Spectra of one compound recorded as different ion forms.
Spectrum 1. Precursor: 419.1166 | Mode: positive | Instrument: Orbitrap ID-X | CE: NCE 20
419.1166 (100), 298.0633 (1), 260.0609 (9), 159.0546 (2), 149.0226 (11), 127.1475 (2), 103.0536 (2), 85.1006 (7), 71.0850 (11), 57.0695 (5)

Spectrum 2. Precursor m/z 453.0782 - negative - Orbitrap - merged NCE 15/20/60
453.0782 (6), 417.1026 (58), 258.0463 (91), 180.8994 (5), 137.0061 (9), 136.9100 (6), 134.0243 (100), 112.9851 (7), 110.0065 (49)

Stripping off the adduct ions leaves 418.1093 from 419.1166 as [M+H]+; 418.1088 from 453.0782 as [M+Cl]-.
1. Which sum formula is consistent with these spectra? C22H18N4O3S
2. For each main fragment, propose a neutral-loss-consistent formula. from the [M+Cl]- precursor, 417.1026 C22H17N4O3S-; 137.0061 C7H5OS-; 134.0243 C7H4NO2-; 110.0065 C5H4NS-
3. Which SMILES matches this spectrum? O=C(CSc1ccncc1)Nc1ccc(OCc2nnc(-c3ccccc3)o2)cc1
4. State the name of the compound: N-{4-[(5-PHENYL-1,3,4-OXADIAZOL-2-YL)METHOXY]PHENYL}-2-(PYRIDIN-4-YLSULFANYL)ACETAMIDE
